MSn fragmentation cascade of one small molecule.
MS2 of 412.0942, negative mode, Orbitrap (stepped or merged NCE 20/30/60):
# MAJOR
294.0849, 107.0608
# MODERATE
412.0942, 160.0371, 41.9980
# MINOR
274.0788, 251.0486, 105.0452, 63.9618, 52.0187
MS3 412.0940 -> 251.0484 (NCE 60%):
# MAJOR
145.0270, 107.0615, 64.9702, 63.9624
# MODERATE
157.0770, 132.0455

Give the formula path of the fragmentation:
C18H17F3N3O3S- -(C7H6F3N)-> C11H11N2O3S-
1. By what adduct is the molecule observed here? [M-H]-
2. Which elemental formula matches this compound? C18H18F3N3O3S
3. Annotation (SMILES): O=C(Nc1ccccc1C(F)(F)F)c1c2c(nn1C1CCS(=O)(=O)C1)CCC2
